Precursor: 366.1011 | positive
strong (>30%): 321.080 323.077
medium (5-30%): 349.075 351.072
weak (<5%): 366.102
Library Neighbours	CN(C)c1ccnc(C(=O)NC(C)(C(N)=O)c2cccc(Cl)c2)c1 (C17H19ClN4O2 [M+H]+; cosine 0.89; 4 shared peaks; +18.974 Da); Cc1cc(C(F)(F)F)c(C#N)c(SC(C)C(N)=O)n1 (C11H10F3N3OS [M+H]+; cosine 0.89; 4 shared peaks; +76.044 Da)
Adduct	[M+H]+
Neutral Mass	365.0931
Formula	C20H16ClN3O2
Fragments	349.075 C20H14ClN2O2+; 321.080 C19H14ClN2O+
Neutral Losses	H3N (ammonia) to 349.075; CH3NO (formamide (or NH3 + CO)) to 321.080
Groups	amide; benzene ring; pyridine; aryl chloride
Smiles	NC(=O)C1Cc2ccccc2CN1C(=O)c1ccc2ccc(Cl)cc2n1
Instrument	Bruker timsTOF Pro 2
Collision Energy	20 eV
Ccs	183.2
